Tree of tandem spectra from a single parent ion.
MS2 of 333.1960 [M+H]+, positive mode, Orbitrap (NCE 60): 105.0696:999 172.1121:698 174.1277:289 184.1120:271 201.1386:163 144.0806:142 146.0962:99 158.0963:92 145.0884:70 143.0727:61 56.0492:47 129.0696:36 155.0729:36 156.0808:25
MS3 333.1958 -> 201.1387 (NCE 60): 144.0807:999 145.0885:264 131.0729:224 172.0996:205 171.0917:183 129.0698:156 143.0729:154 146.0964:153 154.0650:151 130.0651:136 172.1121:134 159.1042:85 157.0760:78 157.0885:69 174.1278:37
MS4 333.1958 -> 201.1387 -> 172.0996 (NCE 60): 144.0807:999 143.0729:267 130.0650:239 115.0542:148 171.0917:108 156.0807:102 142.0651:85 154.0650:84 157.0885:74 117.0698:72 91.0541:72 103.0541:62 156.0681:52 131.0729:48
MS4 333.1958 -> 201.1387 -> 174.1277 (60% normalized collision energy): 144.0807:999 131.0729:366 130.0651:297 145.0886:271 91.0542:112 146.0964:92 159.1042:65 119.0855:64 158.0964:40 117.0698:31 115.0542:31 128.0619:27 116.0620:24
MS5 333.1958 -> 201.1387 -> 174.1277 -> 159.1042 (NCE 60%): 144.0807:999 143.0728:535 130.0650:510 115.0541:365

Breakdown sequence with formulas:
C22H25N2O+ -(C9H8O)-> C13H17N2+ -(C2H5)-> C11H12N2+
C22H25N2O+ -(C9H8O)-> C13H17N2+ -(CHN)-> C12H16N+ -(CH3)-> C11H13N+
Provide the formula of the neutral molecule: C22H24N2O
Any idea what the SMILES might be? CCn1cc2c3c(cccc31)CN(C(=O)Cc1ccccc1C)CC2
Give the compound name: 1-(1-ETHYL-1,3,4,6-TETRAHYDRO-5H-AZEPINO[5,4,3-CD]INDOL-5-YL)-2-(2-METHYLPHENYL)-1-ETHANONE
